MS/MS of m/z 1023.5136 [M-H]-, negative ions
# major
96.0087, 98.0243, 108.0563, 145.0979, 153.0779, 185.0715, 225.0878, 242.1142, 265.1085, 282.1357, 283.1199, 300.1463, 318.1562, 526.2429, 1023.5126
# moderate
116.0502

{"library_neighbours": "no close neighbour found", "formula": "C50H68N14O10", "fragments": "116.0502 C8H6N-", "groups": "carboxylic acid, amide, lactam, guanidine, benzene ring, indole, imidazole", "smiles": "CCCCC(NC(C)=O)C(=O)NC1CC(=O)NCCCCC(C(=O)O)NC(=O)C(Cc2c[nH]c3ccccc23)NC(=O)C(CCCN=C(N)N)NC(=O)C(Cc2ccccc2)NC(=O)C(Cc2cnc[nH]2)NC1=O", "name": "Bremelanotide", "instrument": "Orbitrap ID-X", "collision_energy": "merged NCE 20/45/60"}
